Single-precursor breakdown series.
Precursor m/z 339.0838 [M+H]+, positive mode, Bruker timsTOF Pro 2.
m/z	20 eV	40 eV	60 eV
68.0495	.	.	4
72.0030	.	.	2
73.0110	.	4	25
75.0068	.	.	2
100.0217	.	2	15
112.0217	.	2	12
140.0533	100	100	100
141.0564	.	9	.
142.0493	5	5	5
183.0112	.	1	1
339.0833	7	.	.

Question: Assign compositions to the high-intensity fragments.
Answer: 140.0533 C7H10NS+, 100.0217 C4H6NS+
Question: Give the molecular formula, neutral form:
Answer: C15H18N2O3S2
Question: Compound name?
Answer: 3-methanesulfonyl-N-[2-(4-methyl-1,3-thiazol-2-yl)propan-2-yl]benzamide
Question: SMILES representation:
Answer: c1ccc(C(=O)NC(C)(C)c2nc(C)cs2)cc1S(C)(=O)=O
